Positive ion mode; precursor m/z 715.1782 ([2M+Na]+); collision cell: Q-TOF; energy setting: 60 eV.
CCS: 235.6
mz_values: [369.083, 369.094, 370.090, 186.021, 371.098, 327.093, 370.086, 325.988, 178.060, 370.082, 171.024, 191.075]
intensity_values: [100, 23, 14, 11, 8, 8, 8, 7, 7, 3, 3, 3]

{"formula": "C15H14F4N2O3", "groups": "benzene ring; trifluoromethyl; aryl fluoride", "smiles": "Fc1ccc(OCc2nnc(C3CCCOC3)o2)cc1C(F)(F)F"}
